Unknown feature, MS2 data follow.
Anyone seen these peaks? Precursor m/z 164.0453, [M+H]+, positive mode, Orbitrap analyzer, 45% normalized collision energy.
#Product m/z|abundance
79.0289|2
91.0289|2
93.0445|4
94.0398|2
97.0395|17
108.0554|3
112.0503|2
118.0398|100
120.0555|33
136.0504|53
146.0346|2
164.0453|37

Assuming [M+H]+, subtracting the adduct gives 164.0453 - 1.0073 = 163.0380 Da for the neutral.
No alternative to C7H5N3O2 lies within 5 ppm; its error is -0.9 ppm and RDBE is 7.
Here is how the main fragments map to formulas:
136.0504 C6H6N3O+, loss of carbon monoxide (CO)
120.0555 C6H6N3+, loss of carbon dioxide (CO2)
118.0398 C6H4N3+, loss of formic acid (or H2O + CO) (CH2O2)
Cleaved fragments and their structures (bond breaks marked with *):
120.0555 *c1cnc2nccn2c1
118.0398 *c1cnc2nccn2c1
The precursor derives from IMIDAZO[1,2-A]PYRIMIDINE-6-CARBOXYLIC ACID (C7H5N3O2), SMILES c1c(C(=O)O)cnc2nccn12.
